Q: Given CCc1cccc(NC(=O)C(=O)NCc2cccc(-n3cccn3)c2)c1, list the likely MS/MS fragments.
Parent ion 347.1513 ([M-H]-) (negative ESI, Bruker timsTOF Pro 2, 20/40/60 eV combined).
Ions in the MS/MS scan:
    Peak m/z    Intensity
    105.0583           11
    120.0825          100
    145.0774            9
    198.0666            7
    276.1508           11
    347.1519           35
